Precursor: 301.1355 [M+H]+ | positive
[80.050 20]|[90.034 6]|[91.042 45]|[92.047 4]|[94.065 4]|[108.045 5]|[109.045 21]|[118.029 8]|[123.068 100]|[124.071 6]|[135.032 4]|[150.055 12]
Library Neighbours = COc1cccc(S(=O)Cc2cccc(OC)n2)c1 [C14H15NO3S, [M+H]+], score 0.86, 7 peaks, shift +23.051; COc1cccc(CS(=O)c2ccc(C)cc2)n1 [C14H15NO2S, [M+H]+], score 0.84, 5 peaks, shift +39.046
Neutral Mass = 300.1274
Formula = C17H17FN2O2
Fragments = 150.055 C8H8NO2+, 123.068 C7H9NO+, 118.029 C7H4NO+, 109.045 C7H6F+, 91.042 C6H5N+
Name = 1-[2-(2-fluorophenyl)azetidin-1-yl]-2-(5-methoxypyridin-2-yl)ethan-1-one
Smiles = COc1ccc(CC(=O)N2CCC2c2ccccc2F)nc1
Instrument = Bruker timsTOF Pro 2
Collision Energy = 60 eV
Ccs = 169.9
